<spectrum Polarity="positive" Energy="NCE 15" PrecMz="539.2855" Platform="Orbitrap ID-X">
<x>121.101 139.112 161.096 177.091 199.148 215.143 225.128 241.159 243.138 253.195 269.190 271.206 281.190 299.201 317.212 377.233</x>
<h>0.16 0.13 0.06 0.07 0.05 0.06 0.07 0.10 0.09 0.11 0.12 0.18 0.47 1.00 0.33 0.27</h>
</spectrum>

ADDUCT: [M+H]+
CANDIDATE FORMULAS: C23H39FN10S2 (-0.4 ppm), C19H44FN4O10P (+0.6 ppm), C28H42O10 (+0.8 ppm), C25H45F2N2O4PS (-4.4 ppm); 137 CHNOPSFCl formulas within 5 ppm
FORMULA: C28H42O10
NEUTRAL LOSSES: C6H10O5 (an anhydrohexose) to 377.233
RDBE: 8
CLASS: Terpene glycosides
SMILES: CC(=O)OC12CC(C)C(O)C1C=C(COC1OC(CO)C(O)C(O)C1O)CCC1C(C=C(C)C2=O)C1(C)C
